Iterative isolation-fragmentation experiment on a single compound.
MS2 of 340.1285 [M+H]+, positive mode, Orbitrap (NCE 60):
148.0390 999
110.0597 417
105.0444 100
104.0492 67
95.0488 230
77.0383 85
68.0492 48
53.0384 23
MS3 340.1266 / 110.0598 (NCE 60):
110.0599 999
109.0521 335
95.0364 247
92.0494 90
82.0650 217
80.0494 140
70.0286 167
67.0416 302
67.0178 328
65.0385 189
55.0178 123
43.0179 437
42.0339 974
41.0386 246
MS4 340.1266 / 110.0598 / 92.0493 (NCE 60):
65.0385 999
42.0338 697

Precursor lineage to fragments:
C18H18N3O4+, minus C12H10N2O3 gives C6H8NO+, minus H2O gives C6H6N+
What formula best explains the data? C18H17N3O4
Inferred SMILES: c1cccc2oc(=O)n(CC(=O)N3CC(Oc4ccnc(C)c4)C3)c12
